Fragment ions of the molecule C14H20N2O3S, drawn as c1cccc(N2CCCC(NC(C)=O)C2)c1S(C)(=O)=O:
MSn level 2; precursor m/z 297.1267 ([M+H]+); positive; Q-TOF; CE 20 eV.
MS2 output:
tall (above 30% of base peak):
297.1273; 126.0919
medium (5-30%):
238.0900; 218.1417; 159.1048; 84.0811
short (below 5%):
255.1164; 184.0437; 146.0967
Ion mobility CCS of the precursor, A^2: 161.2
